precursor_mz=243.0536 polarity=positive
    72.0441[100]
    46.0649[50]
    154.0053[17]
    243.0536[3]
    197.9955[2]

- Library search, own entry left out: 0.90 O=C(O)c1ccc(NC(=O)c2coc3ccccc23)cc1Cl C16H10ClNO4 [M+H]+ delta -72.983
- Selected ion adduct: [M+H]+
- Determine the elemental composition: C10H11ClN2O3
- Which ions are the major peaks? 154.0053 C7H5ClNO+, 72.0441 C3H6NO+, 46.0649 C2H8N+
- Propose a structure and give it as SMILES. CN(C)C(=O)Nc1ccc(C(=O)O)c(Cl)c1
- Instrument: Orbitrap ID-X
- Which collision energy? 30% (normalized)
